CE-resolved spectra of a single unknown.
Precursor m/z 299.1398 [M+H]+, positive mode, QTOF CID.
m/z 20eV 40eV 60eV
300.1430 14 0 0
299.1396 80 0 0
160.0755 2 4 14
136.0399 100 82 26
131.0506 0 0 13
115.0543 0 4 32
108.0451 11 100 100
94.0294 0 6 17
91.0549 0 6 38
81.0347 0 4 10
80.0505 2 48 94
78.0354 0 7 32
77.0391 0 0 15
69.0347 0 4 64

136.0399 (C7H6NO2+) rules the low-energy spectrum, and 108.0451 (C6H6NO+) rules the high-energy one.
Question: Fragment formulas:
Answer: 160.0755 C10H10NO+; 136.0399 C7H6NO2+; 131.0506 C9H7O+; 115.0543 C9H7+; 108.0451 C6H6NO+; 94.0294 C5H4NO+; 91.0549 C7H7+; 80.0505 C5H6N+
Question: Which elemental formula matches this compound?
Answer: C17H18N2O3
Question: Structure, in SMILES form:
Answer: COc1ccc2c(c1)CN(C(=O)c1ncoc1C1CC1)CC2
